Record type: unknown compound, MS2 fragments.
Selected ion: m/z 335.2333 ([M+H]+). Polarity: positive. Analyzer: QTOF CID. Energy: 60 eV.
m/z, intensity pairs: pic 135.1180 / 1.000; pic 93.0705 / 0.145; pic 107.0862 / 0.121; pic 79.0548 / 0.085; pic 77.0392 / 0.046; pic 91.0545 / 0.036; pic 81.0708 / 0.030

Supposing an [M+H]+ ion, M works out to 335.2333 - 1.0073 = 334.2260 Da.
16 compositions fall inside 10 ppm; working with C19H30N2O3 (+1.1 ppm; RDBE 6).
Can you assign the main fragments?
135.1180 C10H15+, loss of C9H16N2O3
107.0862 C8H11+, loss of C11H20N2O3
93.0705 C7H9+, loss of C12H22N2O3
81.0708 C6H9+, loss of C13H22N2O3
79.0548 C6H7+, loss of C13H24N2O3
Give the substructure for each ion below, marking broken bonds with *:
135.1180 *C12CC3CC(CC(C3)C1)C2
Structure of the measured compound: 2-[4-(adamantane-1-carbonyl)piperazin-1-yl]butanoic acid, C19H30N2O3, CCC(C(=O)O)N1CCN(C(=O)C23CC4CC(CC(C4)C2)C3)CC1.
WARNING: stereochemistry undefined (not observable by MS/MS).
